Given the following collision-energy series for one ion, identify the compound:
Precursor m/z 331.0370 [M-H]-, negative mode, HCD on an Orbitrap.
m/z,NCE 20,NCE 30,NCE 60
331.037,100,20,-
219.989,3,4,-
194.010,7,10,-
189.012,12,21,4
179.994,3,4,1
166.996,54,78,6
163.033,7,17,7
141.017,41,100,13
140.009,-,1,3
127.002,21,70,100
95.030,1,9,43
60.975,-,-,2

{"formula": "C16H13FN2OS2", "smiles": "Cc1nc2cc(NC(=O)CSc3ccc(F)cc3)ccc2s1"}
